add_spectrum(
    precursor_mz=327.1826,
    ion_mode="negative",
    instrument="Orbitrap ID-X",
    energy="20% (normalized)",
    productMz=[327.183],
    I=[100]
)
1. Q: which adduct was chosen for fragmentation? [M-H]-
2. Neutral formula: C18H24N4O2
3. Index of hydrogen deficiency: 9
